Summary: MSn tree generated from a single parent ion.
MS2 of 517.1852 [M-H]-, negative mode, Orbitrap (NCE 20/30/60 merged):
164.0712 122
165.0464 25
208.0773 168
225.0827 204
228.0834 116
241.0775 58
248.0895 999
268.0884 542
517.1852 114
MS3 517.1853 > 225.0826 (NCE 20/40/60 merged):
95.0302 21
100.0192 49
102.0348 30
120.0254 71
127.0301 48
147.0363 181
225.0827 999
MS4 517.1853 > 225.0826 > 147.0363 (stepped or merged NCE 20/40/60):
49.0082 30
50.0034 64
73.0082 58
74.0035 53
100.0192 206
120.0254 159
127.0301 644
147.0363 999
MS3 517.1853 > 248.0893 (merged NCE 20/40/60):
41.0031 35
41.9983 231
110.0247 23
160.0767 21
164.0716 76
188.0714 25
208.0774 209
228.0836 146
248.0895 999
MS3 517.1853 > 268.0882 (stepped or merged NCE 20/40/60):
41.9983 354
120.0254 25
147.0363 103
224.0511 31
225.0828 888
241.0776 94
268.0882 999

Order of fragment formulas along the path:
C26H25F4N4O3- -(C12H15F3N2O3)-> C14H10FN2- -(C6H6)-> C8H4FN2-
1. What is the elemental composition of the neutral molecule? C26H26F4N4O3
2. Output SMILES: NC(=O)C(CC1CC1)C(CCC(F)(F)F)C(=O)NC1N=C(c2ccccc2)c2cccc(F)c2NC1=O
